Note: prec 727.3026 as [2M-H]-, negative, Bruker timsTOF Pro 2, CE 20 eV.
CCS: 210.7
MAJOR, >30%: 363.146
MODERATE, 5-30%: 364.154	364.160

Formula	C20H20N4O3
Fragments	363.146 C20H19N4O3-
